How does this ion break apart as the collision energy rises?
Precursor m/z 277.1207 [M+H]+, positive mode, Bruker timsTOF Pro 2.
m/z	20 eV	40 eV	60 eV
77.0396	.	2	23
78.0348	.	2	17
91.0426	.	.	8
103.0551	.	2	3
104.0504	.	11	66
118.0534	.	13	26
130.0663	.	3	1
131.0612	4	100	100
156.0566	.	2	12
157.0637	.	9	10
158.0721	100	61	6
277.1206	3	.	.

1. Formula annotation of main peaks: 158.0721 C9H8N3+, 157.0637 C9H7N3+, 156.0566 C9H6N3+, 78.0348 C5H4N+, 77.0396 C6H5+
2. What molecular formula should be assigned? C15H12N6
3. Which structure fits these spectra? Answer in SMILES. c1ccc(CNc2ccc(C#N)cn2)c(-n2cccn2)n1
